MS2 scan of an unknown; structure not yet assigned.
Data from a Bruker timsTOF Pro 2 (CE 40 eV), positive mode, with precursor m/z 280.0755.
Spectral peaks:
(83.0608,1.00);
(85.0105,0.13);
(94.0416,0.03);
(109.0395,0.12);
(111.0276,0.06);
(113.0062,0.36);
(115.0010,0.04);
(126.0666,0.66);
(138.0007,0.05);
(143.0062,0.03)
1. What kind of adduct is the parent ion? [M+H]+
2. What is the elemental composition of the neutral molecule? C12H13N3O3S
3. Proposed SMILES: Cn1nccc1C(=O)NC(CC(=O)O)c1cccs1
4. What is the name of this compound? 3-[(1-methyl-1H-pyrazol-5-yl)formamido]-3-(thiophen-2-yl)propanoic acid
